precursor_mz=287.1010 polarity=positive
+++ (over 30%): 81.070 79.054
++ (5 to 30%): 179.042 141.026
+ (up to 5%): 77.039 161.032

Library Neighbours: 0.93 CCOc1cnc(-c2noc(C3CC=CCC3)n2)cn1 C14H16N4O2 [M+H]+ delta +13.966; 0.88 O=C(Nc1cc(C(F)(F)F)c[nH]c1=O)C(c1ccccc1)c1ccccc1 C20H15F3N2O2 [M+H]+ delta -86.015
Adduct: [M+H]+
Candidate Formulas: C10H15ClN6O2 (-2.7 ppm), C13H13F3N2O2 (+2.8 ppm), C10H20ClFN2O2S (+6.7 ppm); 39 CHNOPSFCl formulas within 10 ppm
Formula: C13H13F3N2O2
Fragments: 179.042 C6H6F3N2O+; 161.032 C6H4F3N2+; 141.026 C6H3F2N2+; 81.070 C6H9+; 79.054 C6H7+; 77.039 C6H5+
Rdbe: 7
Smiles: O=C(Nc1cc(C(F)(F)F)c[nH]c1=O)C1CC=CCC1
Instrument: Bruker timsTOF Pro 2
Collision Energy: 40 eV
Ccs: 160.8
